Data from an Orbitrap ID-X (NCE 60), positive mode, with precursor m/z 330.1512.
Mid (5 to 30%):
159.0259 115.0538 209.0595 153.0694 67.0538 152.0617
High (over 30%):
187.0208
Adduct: [M+H]+
Formula: C19H23NO2S
Smiles: O=C(NCC(O)C1CCCCC1)c1ccc(-c2ccsc2)cc1
